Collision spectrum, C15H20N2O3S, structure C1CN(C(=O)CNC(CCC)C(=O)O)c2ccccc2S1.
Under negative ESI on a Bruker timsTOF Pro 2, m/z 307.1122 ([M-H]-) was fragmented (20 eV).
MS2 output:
1) m/z = 150.0383 int = 1000 assignment = C8H8NS-
2) m/z = 128.0713 int = 339 assignment = C6H10NO2-
3) m/z = 156.0677 int = 204 assignment = C7H10NO3-
4) m/z = 151.0350 int = 152 assignment = C7H7N2S-
5) m/z = 101.0613 int = 105 assignment = C5H9O2-
6) m/z = 128.0640 int = 95
7) m/z = 307.1118 int = 89 assignment = C15H19N2O3S-
8) m/z = 124.0239 int = 84 assignment = C6H6NS-
CCS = 253.2
